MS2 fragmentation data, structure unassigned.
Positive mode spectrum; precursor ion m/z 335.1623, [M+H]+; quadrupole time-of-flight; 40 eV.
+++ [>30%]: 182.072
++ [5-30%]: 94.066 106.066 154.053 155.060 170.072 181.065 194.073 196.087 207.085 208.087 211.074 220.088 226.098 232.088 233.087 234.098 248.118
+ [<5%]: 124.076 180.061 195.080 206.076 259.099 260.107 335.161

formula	C18H18N6O
name	4-[(3S,4S)-3-methoxy-4-(1-methyl-1H-1,2,3-triazol-4-yl)pyrrolidin-1-yl]quinoline-3-carbonitrile
smiles	c1(C2CN(c3c(C#N)cnc4ccccc34)CC2OC)cn(C)nn1
